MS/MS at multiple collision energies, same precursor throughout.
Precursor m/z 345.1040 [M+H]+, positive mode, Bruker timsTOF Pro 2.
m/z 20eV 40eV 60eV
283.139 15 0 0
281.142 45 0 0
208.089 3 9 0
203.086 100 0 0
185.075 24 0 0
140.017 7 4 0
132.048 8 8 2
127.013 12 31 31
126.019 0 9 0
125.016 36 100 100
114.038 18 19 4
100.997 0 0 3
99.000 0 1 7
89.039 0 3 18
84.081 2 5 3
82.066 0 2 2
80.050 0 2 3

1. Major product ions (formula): 203.086 C8H15N2O2S+, 185.075 C8H13N2OS+, 114.038 C5H8NS+, 89.039 C7H5+
2. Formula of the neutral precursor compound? C15H21ClN2O3S
3. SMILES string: CCNC(=O)C1CCCN(S(=O)(=O)Cc2ccccc2Cl)C1
